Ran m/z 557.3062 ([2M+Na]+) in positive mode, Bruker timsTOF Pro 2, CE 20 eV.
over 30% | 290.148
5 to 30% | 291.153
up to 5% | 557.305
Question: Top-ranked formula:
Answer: C13H21N3O3
